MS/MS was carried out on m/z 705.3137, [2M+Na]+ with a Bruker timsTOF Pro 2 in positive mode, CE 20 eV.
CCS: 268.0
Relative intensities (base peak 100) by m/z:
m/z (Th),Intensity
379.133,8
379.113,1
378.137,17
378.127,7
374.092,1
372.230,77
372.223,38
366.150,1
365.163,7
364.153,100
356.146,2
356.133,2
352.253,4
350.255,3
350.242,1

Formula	C20H23NO4
